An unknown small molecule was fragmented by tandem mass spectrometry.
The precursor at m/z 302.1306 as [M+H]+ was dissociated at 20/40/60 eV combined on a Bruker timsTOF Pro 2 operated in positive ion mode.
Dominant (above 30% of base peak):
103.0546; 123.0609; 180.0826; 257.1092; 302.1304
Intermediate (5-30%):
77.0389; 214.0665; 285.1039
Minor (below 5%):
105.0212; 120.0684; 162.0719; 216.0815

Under [M+H]+, neutral M equals 302.1306 - 1.0073 = 301.1233 Da.
32 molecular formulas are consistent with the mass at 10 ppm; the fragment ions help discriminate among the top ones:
C13H17F2N3O3 -1.6 ppm, 84%
C7H18F2N7O2P +1.9 ppm, 95%
C16H16FN3O2 +2.2 ppm, 99%
C11H17ClFN7 +5.1 ppm, 84%
C9H13F2N9O +7.3 ppm, 76%
Since C16H16FN3O2 explains more fragment intensity than any rival, it was chosen (+2.2 ppm, RDBE 10).
Breaking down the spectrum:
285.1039 C16H14FN2O2+, loss of ammonia (H3N)
257.1092 C15H14FN2O+, loss of formamide (or NH3 + CO) (CH3NO)
180.0826 C10H11FNO+, loss of C6H6N2O
162.0719 C10H9FN+, loss of C6H8N2O2
123.0609 C8H8F+, loss of C8H9N3O2
103.0546 C8H7+, loss of C8H10FN3O2
77.0389 C6H5+, loss of C10H12FN3O2; phenyl
Substructure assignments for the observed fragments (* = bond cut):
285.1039 *C(=O)c1ccc(C(=O)N(C)CCc2ccc(F)cc2)cn1
257.1092 *c1ccc(C(=O)N(C)CCc2ccc(F)cc2)cn1
180.0826 *C(=O)N(C)CCc1ccc(F)cc1
123.0609 *CCc1ccc(F)cc1
Here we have N5-[2-(4-fluorophenyl)ethyl]-N5-methylpyridine-2,5-dicarboxamide, C16H16FN3O2, whose SMILES is CN(CCc1ccc(F)cc1)C(=O)c1ccc(C(N)=O)nc1.
